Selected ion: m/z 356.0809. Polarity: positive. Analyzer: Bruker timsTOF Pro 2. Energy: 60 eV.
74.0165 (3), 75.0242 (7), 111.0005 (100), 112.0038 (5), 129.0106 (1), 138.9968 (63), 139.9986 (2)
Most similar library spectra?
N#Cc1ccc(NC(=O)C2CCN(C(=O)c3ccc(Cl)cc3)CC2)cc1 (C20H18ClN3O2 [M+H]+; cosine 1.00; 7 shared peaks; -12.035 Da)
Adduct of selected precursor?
[M+H]+
Suggest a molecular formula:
C18H14ClN3O3
Structural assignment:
Cc1cc(C(=O)Nc2ccccc2NC(=O)c2ccc(Cl)cc2)on1
Name:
N-[2-(4-chlorobenzamido)phenyl]-3-methyl-1,2-oxazole-5-carboxamide
